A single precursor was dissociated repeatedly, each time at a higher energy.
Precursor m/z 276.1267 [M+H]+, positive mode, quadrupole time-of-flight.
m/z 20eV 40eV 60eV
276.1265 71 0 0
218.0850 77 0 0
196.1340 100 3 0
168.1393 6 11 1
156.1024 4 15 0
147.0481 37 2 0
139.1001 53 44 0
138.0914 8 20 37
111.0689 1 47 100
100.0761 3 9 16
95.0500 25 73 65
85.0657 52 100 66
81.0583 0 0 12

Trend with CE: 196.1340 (C11H18NO2+) dominant early, 111.0689 (C6H9NO+) dominant late.
Q: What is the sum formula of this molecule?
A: C12H21NO4S
Q: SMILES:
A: CC1COCCN1C(=O)C1(S(C)(=O)=O)CCCC1
